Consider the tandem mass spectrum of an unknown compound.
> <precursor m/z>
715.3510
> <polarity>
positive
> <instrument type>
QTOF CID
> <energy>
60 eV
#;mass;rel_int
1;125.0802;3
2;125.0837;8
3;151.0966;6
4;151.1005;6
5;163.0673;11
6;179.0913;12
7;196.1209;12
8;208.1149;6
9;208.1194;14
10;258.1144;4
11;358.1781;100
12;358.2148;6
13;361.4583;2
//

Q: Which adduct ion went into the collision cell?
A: [2M+H]+
Q: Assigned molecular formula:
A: C17H20FN7O
Q: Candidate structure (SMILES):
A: n1nc2n(c1C)CC(C(=O)NCCc1nc3cc(F)ccc3[nH]1)N(C)C2
